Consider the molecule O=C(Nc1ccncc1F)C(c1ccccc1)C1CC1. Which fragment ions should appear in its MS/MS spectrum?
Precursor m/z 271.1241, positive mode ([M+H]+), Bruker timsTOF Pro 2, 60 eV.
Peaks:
msms = {86.040: 3, 91.055: (93, "C7H7+"), 93.045: 4, 96.025: (11, "C5H3FN+"), 103.055: 3, 113.051: (100, "C5H6FN2+"), 115.055: (19, "C9H7+"), 116.063: (22, "C9H8+"), 128.063: 8, 129.070: (8, "C10H9+"), 131.086: 4, 139.031: (3, "C6H4FN2O+")}
Collision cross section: 165.8
